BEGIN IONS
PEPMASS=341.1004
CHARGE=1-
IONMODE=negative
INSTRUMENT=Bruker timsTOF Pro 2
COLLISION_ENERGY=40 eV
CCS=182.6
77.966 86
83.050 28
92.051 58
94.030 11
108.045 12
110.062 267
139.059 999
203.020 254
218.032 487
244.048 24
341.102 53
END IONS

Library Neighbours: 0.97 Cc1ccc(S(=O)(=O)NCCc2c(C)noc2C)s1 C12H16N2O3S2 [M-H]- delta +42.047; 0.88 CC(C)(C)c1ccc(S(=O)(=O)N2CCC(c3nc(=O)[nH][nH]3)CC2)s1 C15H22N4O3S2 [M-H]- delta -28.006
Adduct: [M-H]-
Formula: C15H22N2O3S2
Fragments: 218.032 C8H12NO2S2-, 139.059 C8H11S-, 110.062 C6H8NO-
Smiles: Cc1noc(C)c1CCNS(=O)(=O)c1ccc(C(C)(C)C)s1
